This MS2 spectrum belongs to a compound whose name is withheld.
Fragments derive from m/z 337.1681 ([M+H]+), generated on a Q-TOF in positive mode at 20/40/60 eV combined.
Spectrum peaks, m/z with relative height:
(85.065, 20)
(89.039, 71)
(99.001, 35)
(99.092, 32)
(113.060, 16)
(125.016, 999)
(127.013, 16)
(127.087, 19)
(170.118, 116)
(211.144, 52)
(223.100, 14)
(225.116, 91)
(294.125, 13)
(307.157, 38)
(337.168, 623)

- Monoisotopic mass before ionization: 336.1605
- Mass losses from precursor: CH2O (formaldehyde) to 307.157
- What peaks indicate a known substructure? 125.016 = chlorobenzyl
- Proposed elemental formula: C18H25ClN2O2
- Ring/double-bond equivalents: 7
- Which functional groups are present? amide; tertiary amine; benzene ring; aryl chloride
- Report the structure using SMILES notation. N1(C(=O)C2CCCOC2)CCCN(Cc2ccc(Cl)cc2)CC1
